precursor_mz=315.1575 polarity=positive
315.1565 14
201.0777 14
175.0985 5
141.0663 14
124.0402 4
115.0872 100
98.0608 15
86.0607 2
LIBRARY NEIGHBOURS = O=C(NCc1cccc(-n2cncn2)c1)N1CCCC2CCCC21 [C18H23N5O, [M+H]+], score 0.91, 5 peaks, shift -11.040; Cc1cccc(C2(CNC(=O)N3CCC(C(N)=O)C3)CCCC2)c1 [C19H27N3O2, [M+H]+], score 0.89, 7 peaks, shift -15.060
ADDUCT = [M+H]+
FORMULA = C15H18N6O2
FRAGMENTS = 201.0777 C10H9N4O+; 175.0985 C9H11N4+; 141.0663 C6H9N2O2+; 124.0402 C6H6NO2+; 115.0872 C5H11N2O+; 98.0608 C5H8NO+
GROUPS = amide, urea, pyridine, pyrrolidine, pyrazole
SMILES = NC(=O)C1CCN(C(=O)NCc2ccnc(-n3cccn3)c2)C1
INSTRUMENT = Bruker timsTOF Pro 2
COLLISION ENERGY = 20 eV
CCS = 169.8
